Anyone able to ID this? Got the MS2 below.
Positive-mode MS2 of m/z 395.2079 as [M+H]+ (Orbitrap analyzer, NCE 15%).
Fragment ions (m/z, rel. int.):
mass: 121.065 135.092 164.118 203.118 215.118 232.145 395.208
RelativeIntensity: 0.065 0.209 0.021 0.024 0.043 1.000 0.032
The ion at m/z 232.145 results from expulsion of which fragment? C9H9NO2
Notable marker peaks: 121.065 = methoxybenzyl
What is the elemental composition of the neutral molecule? C22H26N4O3
SMILES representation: COc1ccc(CNC(=O)N(Cc2ccco2)Cc2nn(C)c3c2CCC3)cc1
